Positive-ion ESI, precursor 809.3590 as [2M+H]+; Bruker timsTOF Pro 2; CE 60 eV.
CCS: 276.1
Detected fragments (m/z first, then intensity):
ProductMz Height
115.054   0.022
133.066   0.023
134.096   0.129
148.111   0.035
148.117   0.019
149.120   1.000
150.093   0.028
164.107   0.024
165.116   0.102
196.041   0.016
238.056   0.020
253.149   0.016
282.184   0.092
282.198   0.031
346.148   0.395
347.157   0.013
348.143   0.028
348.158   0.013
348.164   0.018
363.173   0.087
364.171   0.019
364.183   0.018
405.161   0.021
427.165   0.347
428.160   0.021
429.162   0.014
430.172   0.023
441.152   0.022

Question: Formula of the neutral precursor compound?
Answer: C21H28N2O4S
Question: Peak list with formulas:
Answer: 346.148 C19H24NO3S+, 149.120 C10H15N+, 148.111 C10H14N+, 134.096 C9H12N+
Question: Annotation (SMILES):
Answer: CCc1cccc(CC)c1NS(=O)(=O)c1cc(CCNC(C)=O)ccc1OC
